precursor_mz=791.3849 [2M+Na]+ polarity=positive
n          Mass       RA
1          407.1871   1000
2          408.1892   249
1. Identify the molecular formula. C18H26F2N4O3
2. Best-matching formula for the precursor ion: C36H52F4N8NaO6+
3. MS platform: Bruker timsTOF Pro 2
4. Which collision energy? 20 eV
5. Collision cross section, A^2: 279.5
